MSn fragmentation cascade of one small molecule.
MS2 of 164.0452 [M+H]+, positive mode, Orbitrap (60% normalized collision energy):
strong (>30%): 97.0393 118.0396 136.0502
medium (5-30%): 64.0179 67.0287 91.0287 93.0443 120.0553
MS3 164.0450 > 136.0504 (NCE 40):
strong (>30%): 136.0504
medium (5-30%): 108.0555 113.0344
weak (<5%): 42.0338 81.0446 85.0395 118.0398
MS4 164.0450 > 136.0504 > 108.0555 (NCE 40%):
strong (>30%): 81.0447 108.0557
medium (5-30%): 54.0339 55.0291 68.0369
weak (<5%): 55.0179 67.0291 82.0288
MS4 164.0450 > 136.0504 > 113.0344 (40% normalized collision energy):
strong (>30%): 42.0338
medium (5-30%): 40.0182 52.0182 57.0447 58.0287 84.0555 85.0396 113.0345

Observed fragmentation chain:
C7H6N3O2+ -(CO)-> C6H6N3O+ -(CO)-> C5H6N3+
{"formula": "C7H5N3O2", "name": "IMIDAZO[1,2-A]PYRIMIDINE-6-CARBOXYLIC ACID", "smiles": "O=C(O)c1cnc2nccn2c1"}
